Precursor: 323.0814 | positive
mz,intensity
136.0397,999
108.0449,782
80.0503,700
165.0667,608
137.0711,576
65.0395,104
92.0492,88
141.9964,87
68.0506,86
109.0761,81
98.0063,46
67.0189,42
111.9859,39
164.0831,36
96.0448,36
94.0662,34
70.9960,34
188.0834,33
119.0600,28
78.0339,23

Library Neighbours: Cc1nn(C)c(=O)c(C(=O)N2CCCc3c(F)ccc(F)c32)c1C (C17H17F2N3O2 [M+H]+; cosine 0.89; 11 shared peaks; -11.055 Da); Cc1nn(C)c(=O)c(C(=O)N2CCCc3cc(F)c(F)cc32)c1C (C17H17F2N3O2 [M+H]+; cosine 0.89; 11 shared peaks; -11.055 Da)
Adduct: [M+H]+
Candidate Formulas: C13H12ClFN6O (-1.2 ppm), C13H14N4O4S (+1.7 ppm), C13H14F4N2OS (-6.7 ppm), C13H17ClF2N2OS (+7.2 ppm), C15H18ClF3S (-8.9 ppm); 84 CHNOPSFCl formulas within 10 ppm
Formula: C13H14N4O4S
Fragments: 165.0667 C8H9N2O2+; 141.9964 C5H4NO2S+; 137.0711 C7H9N2O+; 136.0397 C7H6NO2+; 111.9859 C4H2NOS+; 109.0761 C6H9N2+; 108.0449 C6H6NO+; 98.0063 C4H4NS+
Smiles: Cc1nn(C)c(=O)c(C(=O)NCc2nc(C(=O)O)cs2)c1C
Name: 2-{[(2,5,6-trimethyl-3-oxo-2,3-dihydropyridazin-4-yl)formamido]methyl}-1,3-thiazole-4-carboxylic acid
Instrument: Bruker timsTOF Pro 2
Collision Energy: 60 eV
Ccs: 167.7
